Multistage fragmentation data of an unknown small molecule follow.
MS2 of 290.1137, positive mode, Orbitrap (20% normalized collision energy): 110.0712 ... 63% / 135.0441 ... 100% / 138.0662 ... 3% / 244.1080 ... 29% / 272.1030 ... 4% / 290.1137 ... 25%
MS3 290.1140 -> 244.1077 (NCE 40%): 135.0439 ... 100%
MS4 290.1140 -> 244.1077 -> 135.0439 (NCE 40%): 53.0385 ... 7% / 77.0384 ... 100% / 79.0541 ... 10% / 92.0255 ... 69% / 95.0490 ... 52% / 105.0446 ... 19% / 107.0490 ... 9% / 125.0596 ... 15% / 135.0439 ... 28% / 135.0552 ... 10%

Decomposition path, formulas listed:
C14H16N3O4+ -(CH2O2)-> C13H14N3O2+ -(C5H7N3)-> C8H7O2+
adduct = [M+H]+
formula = C14H15N3O4
class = Carboxylic acids and derivatives / Amino acids, peptides, and analogues
smiles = COc1ccc(C(=O)NC(Cc2cnc[nH]2)C(=O)O)cc1
name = 3-(1H-imidazol-4-yl)-2-[(4-methoxyphenyl)formamido]propanoic acid
